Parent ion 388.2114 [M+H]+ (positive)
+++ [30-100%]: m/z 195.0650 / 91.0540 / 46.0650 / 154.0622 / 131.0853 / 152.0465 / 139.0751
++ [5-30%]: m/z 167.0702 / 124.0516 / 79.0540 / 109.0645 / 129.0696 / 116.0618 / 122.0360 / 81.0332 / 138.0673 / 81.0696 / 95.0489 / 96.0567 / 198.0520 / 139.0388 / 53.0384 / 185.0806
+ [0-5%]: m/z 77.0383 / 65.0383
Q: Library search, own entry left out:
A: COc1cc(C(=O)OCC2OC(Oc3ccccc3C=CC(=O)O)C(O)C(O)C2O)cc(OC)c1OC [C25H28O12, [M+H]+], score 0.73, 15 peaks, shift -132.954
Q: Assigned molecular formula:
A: C22H29NO5
Q: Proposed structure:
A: CCC(COC(=O)c1cc(OC)c(OC)c(OC)c1)(c1ccccc1)N(C)C
Q: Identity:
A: 2-(dimethylamino)-2-phenylbutyl 3,4,5-trimethoxybenzoate
Q: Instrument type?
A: Orbitrap ID-X
Q: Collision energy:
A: NCE 60
